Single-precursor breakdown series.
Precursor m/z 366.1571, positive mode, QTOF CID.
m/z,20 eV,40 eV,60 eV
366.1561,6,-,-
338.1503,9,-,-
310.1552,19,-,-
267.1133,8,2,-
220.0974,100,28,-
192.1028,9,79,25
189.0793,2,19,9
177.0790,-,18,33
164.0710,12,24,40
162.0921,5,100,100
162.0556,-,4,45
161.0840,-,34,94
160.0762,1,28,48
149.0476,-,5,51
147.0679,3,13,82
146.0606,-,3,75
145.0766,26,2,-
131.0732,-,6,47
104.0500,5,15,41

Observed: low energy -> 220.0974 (C12H14NO3+) base peak; high energy -> 162.0921 (C10H12NO+) base peak.
1. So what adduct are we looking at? [M+H]+
2. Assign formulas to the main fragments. 220.0974 C12H14NO3+; 192.1028 C11H14NO2+; 189.0793 C9H9N4O+; 164.0710 C9H10NO2+; 162.0921 C10H12NO+; 162.0556 C9H8NO2+; 161.0840 C8H9N4+; 160.0762 C10H10NO+
3. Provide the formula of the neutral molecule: C19H19N5O3
4. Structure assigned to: 1-(6-methoxy-3,4-dihydro-2H-1,4-benzoxazin-4-yl)-2-(5-phenyl-2H-1,2,3,4-tetrazol-2-yl)propan-1-one
5. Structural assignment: COc1ccc2c(c1)N(C(=O)C(C)n1nnc(-c3ccccc3)n1)CCO2
